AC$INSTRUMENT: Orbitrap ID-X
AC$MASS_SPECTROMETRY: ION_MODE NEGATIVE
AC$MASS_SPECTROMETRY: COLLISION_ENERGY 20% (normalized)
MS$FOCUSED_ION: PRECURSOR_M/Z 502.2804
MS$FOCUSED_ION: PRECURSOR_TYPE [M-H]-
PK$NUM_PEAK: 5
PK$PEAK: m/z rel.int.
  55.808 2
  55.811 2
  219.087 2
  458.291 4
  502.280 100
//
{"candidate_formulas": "C19H43F2N7O2S2 (-2.2 ppm), C21H46FN3O5S2 (+2.8 ppm), C23H43FN5O2PS (+3.5 ppm), C29H37N5O3 (-3.9 ppm); 65 CHNOPSFCl formulas within 5 ppm", "formula": "C29H37N5O3", "class": "Triazolopyrimidines", "smiles": "CCc1cc(CCC2(C3CCCC3)CC(O)=C(Cc3nc4nc(C)cc(C)n4n3)C(=O)O2)cc(CC)n1", "name": "Filibuvir"}
